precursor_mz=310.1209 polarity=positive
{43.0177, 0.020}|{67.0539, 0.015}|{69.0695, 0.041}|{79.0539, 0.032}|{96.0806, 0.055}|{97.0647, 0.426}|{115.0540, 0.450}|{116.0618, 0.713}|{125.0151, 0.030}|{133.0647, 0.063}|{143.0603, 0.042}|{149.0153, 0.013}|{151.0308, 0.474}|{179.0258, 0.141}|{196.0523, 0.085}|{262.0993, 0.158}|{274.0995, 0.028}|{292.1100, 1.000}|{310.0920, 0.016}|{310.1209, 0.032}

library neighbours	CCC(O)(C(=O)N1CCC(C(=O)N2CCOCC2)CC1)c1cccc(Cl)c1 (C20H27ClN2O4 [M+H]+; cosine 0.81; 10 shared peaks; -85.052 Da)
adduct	[M+H]+
formula	C16H20ClNO3
diagnostic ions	125.0151 = chlorobenzyl
smiles	O=C(NCC1(O)CCOCC1)C1(c2ccc(Cl)cc2)CC1
instrument	Orbitrap ID-X
collision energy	NCE 15/20/60 merged
